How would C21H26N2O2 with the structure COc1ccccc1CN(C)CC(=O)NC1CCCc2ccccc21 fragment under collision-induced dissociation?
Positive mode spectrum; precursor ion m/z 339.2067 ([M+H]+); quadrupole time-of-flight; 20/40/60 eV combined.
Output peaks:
> 30 %: 91.054 121.065 339.207
5–30 %: 93.070 131.086 209.129
≤ 5 %: 65.039 164.107
Ion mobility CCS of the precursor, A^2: 185.9
